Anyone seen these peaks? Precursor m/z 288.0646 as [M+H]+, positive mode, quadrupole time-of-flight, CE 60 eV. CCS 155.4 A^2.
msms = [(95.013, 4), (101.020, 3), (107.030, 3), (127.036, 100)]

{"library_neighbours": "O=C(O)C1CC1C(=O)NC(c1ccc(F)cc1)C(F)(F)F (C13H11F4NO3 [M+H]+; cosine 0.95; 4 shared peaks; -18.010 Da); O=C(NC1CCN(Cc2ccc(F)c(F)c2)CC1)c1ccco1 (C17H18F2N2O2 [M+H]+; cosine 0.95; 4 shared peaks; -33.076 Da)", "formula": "C13H9F4NO2", "fragments": "95.013 C5H3O2+", "smiles": "O=C(NC(c1ccc(F)cc1)C(F)(F)F)c1ccco1"}
